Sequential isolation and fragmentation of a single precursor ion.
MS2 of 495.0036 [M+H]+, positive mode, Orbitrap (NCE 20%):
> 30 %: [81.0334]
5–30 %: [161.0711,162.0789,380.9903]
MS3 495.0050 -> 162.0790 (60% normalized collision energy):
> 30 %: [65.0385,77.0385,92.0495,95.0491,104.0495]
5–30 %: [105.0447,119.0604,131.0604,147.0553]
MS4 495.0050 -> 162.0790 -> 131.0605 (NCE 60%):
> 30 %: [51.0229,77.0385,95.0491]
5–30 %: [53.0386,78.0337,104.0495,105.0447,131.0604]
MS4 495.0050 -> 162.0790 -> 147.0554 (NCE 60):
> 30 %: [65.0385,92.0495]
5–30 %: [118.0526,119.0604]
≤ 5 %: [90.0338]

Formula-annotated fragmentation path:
C20H20BrN2O4S2+ -(C11H10BrO3S2)-> C9H10N2O+ -(CH3O)-> C8H7N2+
C20H20BrN2O4S2+ -(C11H10BrO3S2)-> C9H10N2O+ -(CH3)-> C8H7N2O+
Predicted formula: C20H19BrN2O4S2. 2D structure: c1cc(S(=O)(=O)NN=Cc2ccc(OC)c(CSCc3ccco3)c2)ccc1Br.
